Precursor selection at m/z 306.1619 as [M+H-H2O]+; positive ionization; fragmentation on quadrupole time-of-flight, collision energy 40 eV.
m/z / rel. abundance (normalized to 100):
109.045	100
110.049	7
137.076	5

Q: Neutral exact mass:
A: 323.1645
Q: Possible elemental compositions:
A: C16H22FN3O3 (+2.1 ppm), C19H21N3O2 (+5.6 ppm), C16H25ClF3N (+7.5 ppm); 29 CHNOPSFCl formulas within 10 ppm
Q: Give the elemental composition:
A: C16H22FN3O3
Q: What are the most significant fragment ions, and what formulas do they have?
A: 109.045 C7H6F+
Q: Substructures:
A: amide, alcohol, urea, benzene ring, pyrrolidine, aryl fluoride
Q: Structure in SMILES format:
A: Cc1ccc(C(=O)NCCNC(=O)N2CCCC2CO)cc1F
